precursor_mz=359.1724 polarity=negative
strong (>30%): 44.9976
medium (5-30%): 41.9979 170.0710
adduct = [M+HCOO]-
neutral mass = 314.1743
formula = C17H22N4O2
fragments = 41.9979 CNO-
diagnostic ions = 41.9979 = cyanate
rdbe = 9
smiles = CCC(C)C(CO)NC(=O)c1cccc(Nc2ncccn2)c1
instrument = Orbitrap ID-X
collision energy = NCE 60%
